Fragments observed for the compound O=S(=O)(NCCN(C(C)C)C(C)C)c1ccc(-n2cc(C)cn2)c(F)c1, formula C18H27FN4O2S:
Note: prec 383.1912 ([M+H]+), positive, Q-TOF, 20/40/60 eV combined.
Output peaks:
{86.097, 69} [C5H12N+];{135.037, 56};{175.067, 482} [C10H8FN2+];{177.082, 88} [C10H10FN2+];{191.062, 249};{225.049, 59};{239.029, 163};{256.056, 74};{282.071, 152} [C12H13FN3O2S+];{299.097, 98} [C12H16FN4O2S+];{341.144, 181} [C15H22FN4O2S+];{383.192, 999} [C18H28FN4O2S+]
